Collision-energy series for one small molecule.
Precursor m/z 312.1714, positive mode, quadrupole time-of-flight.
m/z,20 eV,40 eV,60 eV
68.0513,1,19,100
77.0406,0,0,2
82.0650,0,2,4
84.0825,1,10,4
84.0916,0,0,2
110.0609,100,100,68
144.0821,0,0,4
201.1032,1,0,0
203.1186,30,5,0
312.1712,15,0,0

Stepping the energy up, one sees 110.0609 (C6H8NO+) lose its lead to 68.0513 (C4H6N+).
1. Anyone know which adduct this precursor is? [M+H]+
2. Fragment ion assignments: 203.1186 C12H15N2O+, 110.0609 C6H8NO+, 68.0513 C4H6N+
3. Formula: C18H21N3O2
4. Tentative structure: Cc1noc(C)c1CN1CCC(Oc2ccc(C#N)cc2)CC1
